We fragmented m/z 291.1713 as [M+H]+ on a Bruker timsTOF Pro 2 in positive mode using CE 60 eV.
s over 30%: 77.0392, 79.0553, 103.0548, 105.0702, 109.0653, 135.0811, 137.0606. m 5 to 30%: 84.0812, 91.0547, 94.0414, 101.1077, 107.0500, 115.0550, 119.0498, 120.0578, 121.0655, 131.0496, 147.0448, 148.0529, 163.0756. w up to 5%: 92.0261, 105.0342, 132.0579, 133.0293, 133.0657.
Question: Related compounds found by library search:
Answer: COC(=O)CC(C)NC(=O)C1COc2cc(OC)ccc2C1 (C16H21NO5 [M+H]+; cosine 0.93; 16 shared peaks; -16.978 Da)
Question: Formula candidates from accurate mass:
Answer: C16H22N2O3 (+3.4 ppm), C14H19FN6 (-5.2 ppm), C16H22F4 (-6.0 ppm), C11H20F2N6O (-9.1 ppm); 16 CHNOPSFCl formulas within 10 ppm
Question: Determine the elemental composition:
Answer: C16H22N2O3
Question: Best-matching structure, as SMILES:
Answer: COc1ccc2c(c1)OCC(C(=O)N1CCNCC1C)C2
